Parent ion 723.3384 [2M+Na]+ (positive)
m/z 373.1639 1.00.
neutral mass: 350.1743
formula: C20H22N4O2
precursor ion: C40H44N8NaO4+
fragments: 373.1639 C20H22N4NaO2+
instrument: Bruker timsTOF Pro 2
collision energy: 20 eV
ccs: 276.3
